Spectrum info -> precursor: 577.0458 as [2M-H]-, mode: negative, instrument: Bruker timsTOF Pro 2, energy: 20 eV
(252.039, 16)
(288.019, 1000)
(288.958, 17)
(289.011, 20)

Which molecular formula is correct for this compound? C12H13Cl2NO3.
